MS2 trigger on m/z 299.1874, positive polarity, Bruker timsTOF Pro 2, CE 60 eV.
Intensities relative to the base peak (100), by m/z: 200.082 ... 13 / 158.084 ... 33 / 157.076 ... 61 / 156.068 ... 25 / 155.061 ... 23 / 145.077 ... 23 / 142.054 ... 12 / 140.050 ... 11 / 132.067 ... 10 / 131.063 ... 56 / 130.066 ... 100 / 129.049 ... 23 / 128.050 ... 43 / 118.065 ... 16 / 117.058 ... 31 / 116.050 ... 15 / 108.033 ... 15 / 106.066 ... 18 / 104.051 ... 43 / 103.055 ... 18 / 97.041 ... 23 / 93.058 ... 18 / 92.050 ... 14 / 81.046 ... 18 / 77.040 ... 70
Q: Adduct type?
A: [M+H]+
Q: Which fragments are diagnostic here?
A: 77.040 = phenyl
Q: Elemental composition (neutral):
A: C17H22N4O
Q: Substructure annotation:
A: urea, benzene ring, pyrazole
Q: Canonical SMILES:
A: CCC1(NC(=O)Nc2cn(-c3ccccc3)nc2C)CCC1
